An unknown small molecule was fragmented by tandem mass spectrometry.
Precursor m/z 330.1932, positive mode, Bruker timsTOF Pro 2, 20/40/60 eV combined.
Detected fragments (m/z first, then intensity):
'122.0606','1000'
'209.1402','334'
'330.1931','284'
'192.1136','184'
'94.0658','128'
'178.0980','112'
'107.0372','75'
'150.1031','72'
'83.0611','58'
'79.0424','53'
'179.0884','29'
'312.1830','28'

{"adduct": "[M+H]+", "formula": "C17H23N5O2", "smiles": "CCc1[nH]ccc1C(=O)NC1CCC(=O)N(C)C1c1nccn1C"}
